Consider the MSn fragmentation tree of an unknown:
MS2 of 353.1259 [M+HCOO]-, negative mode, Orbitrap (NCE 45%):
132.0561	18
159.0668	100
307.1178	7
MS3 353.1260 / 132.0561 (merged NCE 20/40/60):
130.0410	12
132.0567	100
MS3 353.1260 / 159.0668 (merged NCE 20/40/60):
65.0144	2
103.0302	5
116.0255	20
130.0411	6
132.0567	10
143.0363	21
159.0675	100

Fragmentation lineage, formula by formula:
C18H17N4O4-, minus C11H11NO4 gives C7H6N3-
Question: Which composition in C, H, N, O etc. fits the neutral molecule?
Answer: C17H16N4O2
Question: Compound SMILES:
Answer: OC(CNc1ncnc2ncccc12)c1ccc2c(c1)CCO2
